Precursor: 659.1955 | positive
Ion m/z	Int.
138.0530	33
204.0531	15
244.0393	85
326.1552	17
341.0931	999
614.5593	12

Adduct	[2M+Na]+
Formula	C16H18N2O3S
Name	1-[4-(1,3-benzothiazol-2-yl)butanoyl]pyrrolidine-2-carboxylic acid
Smiles	c1cccc2sc(CCCC(=O)N3CCCC3C(=O)O)nc12
Instrument	Bruker timsTOF Pro 2
Collision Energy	stepped 20/40/60 eV
Ccs	236.7
